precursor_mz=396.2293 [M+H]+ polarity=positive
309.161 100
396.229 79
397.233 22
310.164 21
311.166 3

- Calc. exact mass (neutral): 395.2209
- Candidate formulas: C23H29N3O3 (+2.9 ppm), C16H26FN9O2 (+6.8 ppm), C28H29NO (-7.3 ppm), C15H28F3N7O2 (-9.2 ppm); 52 CHNOPSFCl formulas within 10 ppm
- Provide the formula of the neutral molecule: C23H29N3O3
- Peak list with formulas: 309.161 C19H21N2O2+
- Identify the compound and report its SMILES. O=C(c1ccnc(OCc2ccccc2)c1)N1CCCCC1CN1CCOCC1
- Instrument: Bruker timsTOF Pro 2
- Collision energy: 20 eV
- Collision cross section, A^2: 205.9
